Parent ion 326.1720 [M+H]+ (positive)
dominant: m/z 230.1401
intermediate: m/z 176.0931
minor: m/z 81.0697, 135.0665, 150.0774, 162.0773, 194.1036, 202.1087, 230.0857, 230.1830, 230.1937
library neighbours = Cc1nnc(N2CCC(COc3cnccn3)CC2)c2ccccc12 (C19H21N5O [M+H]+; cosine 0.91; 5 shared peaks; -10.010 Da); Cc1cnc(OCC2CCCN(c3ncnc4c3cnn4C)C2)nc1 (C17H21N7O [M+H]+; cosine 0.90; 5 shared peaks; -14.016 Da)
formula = C16H19N7O
fragments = 230.1401 C12H16N5+, 176.0931 C8H10N5+, 162.0773 C7H8N5+
smiles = O(CC1CCCN(c2nccn3c(C)nnc23)C1)c1ncccn1
instrument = Orbitrap ID-X
collision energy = 30% (normalized)
